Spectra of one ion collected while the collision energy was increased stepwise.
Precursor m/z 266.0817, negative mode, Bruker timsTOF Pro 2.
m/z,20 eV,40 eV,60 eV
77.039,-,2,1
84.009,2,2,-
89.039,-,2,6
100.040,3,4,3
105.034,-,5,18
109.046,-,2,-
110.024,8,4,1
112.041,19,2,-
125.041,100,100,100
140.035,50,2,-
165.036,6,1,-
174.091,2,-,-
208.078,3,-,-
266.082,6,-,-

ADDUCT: [M-H]-
FORMULA: C13H14FNO4
SMILES: Cc1ccc(F)c(OCC(=O)NC2(C(=O)O)CC2)c1
NAME: 1-[2-(2-fluoro-5-methylphenoxy)acetamido]cyclopropane-1-carboxylic acid
